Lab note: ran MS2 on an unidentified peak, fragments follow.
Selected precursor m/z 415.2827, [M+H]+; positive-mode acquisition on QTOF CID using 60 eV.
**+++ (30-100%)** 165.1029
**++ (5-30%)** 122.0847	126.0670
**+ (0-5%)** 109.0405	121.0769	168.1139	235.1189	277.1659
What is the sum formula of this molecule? C22H34N6O2. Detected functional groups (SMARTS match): amide; aniline nitrogen; piperidine; pyrazole. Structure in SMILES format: CC(C)N(C)c1cnn(C2CCCN(C(=O)c3cc(C(C)(C)C)nn3C)C2)c(=O)c1.
